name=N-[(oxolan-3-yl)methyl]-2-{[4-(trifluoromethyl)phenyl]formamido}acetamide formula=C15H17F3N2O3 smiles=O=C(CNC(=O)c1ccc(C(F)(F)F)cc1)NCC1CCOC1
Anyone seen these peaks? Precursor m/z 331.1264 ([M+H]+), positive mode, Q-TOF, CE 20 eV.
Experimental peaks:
# weak (≤ 5 %)
85.065
# medium (5–30 %)
313.116
# strong (> 30 %)
102.092	173.022	202.048	230.043	331.128
